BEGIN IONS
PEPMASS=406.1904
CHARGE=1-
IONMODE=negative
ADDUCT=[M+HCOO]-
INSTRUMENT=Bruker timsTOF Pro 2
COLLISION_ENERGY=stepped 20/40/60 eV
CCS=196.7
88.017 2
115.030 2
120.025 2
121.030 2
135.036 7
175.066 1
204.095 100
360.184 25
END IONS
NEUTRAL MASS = 361.1914
PRECURSOR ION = C19H25FN5O4-
FRAGMENTS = 360.184 C18H23FN5O2-; 204.095 C11H11FN3-; 135.036 C7H4FN2-
NEUTRAL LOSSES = CH2O2 (formic acid from the adduct) to 360.184
FORMULA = C18H24FN5O2
GROUPS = secondary amine; aniline nitrogen; nitrile; urea; benzene ring; piperazine; aryl fluoride
SMILES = N1CCCOC(CNC(=O)N2CCN(c3cccc(F)c3C#N)CC2)C1
NAME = 4-(2-cyano-3-fluorophenyl)-N-[(1,4-oxazepan-2-yl)methyl]piperazine-1-carboxamide
